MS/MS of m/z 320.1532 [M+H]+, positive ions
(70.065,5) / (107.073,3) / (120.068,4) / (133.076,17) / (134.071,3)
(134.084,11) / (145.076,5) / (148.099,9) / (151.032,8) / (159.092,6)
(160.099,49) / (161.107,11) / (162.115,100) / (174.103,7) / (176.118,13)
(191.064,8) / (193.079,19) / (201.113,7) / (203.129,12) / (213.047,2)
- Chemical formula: C15H21N5OS
- Neutral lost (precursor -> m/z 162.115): C5H8N3OS
- Sum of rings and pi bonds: 8
- Compound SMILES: COC(C)c1nsc(NCc2ccnc(N3CCCC3)c2)n1
- MS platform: Orbitrap ID-X
- Energy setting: 60% (normalized)
